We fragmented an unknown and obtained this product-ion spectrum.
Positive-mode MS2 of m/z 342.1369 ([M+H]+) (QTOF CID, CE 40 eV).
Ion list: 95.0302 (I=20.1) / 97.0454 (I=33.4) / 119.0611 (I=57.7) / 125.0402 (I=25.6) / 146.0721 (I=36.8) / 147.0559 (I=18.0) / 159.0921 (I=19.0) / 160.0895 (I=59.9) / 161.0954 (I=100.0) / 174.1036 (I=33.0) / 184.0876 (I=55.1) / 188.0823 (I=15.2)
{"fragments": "125.0402 C7H6FO+, 97.0454 C6H6F+, 95.0302 C6H4F+", "formula": "C17H16FN5O2", "groups": "amide, benzene ring, aryl fluoride", "smiles": "c1(NC(=O)COc2ccccc2F)ccccc1-n1nnnc1CC"}
